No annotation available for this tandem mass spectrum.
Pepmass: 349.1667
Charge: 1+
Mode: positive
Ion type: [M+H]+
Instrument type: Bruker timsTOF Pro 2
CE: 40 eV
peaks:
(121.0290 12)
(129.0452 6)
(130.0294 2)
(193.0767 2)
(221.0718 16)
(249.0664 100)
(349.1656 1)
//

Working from [M+H]+: M = 349.1667 - 1.0073 = 348.1594 Da.
formula_candidates=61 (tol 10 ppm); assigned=C20H20N4O2; error=+2.3 ppm; rdbe=13
Can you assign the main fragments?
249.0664 C15H9N2O2+, loss of C5H12N2
221.0718 C14H9N2O+, loss of C6H12N2O
129.0452 C8H5N2+, loss of C12H16N2O2
For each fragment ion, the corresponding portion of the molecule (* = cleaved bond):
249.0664 *C(=O)c1ccc(-n2cnc3ccccc3c2=O)cc1
221.0718 *c1ccc(-n2cnc3ccccc3c2=O)cc1
On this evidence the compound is 3-{4-[3-(methylamino)pyrrolidine-1-carbonyl]phenyl}-3,4-dihydroquinazolin-4-one (C20H20N4O2), SMILES C1(NC)CCN(C(=O)c2ccc(-n3cnc4ccccc4c3=O)cc2)C1.
